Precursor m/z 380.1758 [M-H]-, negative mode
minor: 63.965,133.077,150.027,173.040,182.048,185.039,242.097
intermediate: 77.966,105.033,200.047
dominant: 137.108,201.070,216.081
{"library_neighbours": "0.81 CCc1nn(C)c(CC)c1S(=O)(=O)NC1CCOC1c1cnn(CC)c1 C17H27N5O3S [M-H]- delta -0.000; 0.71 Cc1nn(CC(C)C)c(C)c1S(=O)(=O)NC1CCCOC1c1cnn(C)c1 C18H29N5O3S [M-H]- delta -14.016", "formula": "C17H27N5O3S", "fragments": "242.097 C10H16N3O2S-; 216.081 C8H14N3O2S-; 201.070 C8H13N2O2S-; 137.108 C8H13N2-; 133.077 C8H9N2-; 77.966 NO2S-", "smiles": "CCc1nn(C)c(CC)c1S(=O)(=O)NC1CCCOC1c1cnn(C)c1", "instrument": "Bruker timsTOF Pro 2", "collision_energy": "60 eV", "ccs": "189.2"}
